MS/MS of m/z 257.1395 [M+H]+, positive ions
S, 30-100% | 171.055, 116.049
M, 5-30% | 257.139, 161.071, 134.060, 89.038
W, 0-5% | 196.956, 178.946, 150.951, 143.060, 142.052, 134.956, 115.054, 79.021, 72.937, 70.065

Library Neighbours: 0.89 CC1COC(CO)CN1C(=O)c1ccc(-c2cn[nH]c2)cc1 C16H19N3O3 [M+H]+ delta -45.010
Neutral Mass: 256.1324
Formula: C14H16N4O
Fragments: 171.055 C10H7N2O+; 161.071 C9H9N2O+; 143.060 C9H7N2+; 134.060 C8H8NO+; 116.049 C8H6N+; 89.038 C7H5+
Groups: amide, primary amine, benzene ring, pyrrolidine, pyrazole
Smiles: C1C(N)CCN1C(=O)c1ccc(-c2cn[nH]c2)cc1
Instrument: Orbitrap ID-X
Collision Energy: merged NCE 20/30/60
